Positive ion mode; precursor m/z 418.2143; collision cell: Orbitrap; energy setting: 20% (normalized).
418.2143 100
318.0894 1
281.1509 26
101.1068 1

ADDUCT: [M+H]+
FORMULA: C23H24FN7
GROUPS: aniline nitrogen, benzene ring, piperazine, pyrazole, pyrimidine, aryl fluoride
SMILES: Cn1ncc2c(NCc3ccccc3)nc(N3CCN(c4ccc(F)cc4)CC3)nc21
